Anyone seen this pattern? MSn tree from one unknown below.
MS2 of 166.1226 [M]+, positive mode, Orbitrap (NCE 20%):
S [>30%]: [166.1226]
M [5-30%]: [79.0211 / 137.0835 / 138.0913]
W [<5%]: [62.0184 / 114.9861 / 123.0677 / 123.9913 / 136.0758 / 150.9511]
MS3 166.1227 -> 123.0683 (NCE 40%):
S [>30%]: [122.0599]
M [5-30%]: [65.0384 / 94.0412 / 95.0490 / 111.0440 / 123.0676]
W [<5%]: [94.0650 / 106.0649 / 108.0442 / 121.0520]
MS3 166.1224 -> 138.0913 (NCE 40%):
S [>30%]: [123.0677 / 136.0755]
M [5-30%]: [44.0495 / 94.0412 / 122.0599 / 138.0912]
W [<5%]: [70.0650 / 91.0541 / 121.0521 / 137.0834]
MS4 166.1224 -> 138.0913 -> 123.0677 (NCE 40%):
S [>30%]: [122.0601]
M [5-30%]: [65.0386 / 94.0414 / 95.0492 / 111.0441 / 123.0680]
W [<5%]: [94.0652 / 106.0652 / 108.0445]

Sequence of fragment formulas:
C10H16NO+ -(C3H7)-> C7H9NO+
C10H16NO+ -(C2H4)-> C8H12NO+ -(CH3)-> C7H9NO+
- Which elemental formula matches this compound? C10H16NO+
- So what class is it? Benzenoids > Benzene and substituted derivatives > Aniline and substituted anilines
- Structure, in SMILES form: c1cc(O)cc([N+](C)(C)CC)c1
- Proposed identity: edrophonium
